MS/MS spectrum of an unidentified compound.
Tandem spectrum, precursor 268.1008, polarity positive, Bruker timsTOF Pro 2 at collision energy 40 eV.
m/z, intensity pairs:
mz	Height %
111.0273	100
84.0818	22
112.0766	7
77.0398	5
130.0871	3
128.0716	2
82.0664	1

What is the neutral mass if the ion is [M+H]+? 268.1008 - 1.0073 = 267.0935 Da.
Formula: C13H17NO3S, +2.3 ppm, RDBE 6 (one of 16 candidates at 10 ppm).
Consistent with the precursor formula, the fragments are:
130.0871 C6H12NO2+, loss of C7H6OS
112.0766 C6H10NO+, loss of C7H8O2S
111.0273 C6H7S+, loss of C7H11NO3
84.0818 C5H10N+, loss of C8H8O3S
77.0398 C6H5+, loss of C7H13NO3S
Which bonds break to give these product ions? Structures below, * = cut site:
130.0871 *N1CCC(C)(C(=O)O)C1
111.0273 *C(C)c1cccs1
84.0818 *N1CCC(*)(C)C1
Hence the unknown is CC(C(=O)N1CCC(C)(C(=O)O)C1)c1cccs1, corresponding to C13H17NO3S.
